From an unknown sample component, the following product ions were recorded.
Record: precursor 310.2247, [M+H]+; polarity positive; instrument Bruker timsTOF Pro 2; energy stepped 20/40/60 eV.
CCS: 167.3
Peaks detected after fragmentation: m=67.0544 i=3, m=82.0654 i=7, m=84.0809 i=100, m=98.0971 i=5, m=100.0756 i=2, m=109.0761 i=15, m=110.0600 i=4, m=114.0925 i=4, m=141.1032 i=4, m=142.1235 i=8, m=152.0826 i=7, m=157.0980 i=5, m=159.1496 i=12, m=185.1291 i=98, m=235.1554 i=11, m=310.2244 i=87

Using [M+H]+, the arithmetic 310.2247 - 1.0073 gives 309.2174 Da for M.
Within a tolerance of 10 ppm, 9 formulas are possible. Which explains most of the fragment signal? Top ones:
C12H28FN5O3 -0.6 ppm, 49%
C13H32N3O3P -2.3 ppm, 50%
C15H27N5O2 +3.1 ppm, 100%
C10H28ClN9 +5.8 ppm, 48%
Of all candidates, C15H27N5O2 explains the product ions best (+3.1 ppm, RDBE 5).
Subformula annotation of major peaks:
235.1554 C12H19N4O+, loss of C3H9NO
185.1291 C9H17N2O2+, loss of C6H11N3
159.1496 C8H19N2O+, loss of C7H9N3O
142.1235 C8H16NO+, loss of C7H12N4O
109.0761 C6H9N2+, loss of C9H19N3O2
84.0809 C5H10N+, loss of C10H18N4O2
82.0654 C5H8N+, loss of C10H20N4O2
What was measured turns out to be CC1C(N(C)CCO)CCN1C(=O)NCCc1cnn(C)c1, i.e. C15H27N5O2.
